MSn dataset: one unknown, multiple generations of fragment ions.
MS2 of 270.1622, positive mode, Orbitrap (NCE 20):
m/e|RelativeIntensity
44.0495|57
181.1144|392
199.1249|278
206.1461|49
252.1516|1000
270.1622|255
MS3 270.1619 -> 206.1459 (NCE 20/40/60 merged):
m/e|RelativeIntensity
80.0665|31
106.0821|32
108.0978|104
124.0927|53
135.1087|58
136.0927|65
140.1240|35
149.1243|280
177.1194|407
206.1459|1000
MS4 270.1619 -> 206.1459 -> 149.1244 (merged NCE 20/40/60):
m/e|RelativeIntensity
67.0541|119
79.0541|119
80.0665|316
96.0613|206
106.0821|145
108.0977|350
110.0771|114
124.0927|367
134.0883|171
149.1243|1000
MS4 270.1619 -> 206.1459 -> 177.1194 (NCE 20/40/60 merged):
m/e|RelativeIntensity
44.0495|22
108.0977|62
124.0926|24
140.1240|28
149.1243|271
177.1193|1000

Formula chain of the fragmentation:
C11H21BN3O4+ -(CH4O3)-> C10H17BN3O+ -(C2H3NO)-> C8H14BN2+
C11H21BN3O4+ -(CH4O3)-> C10H17BN3O+ -(CH3N)-> C9H14BN2O+
Ionization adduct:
[M+H-H2O]+
What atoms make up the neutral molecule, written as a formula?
C11H22BN3O5
In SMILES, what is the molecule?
CC(N)C(=O)N1CC(CCCB(O)O)C(N)(C(=O)O)C1
Can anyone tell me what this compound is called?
Numidargistat
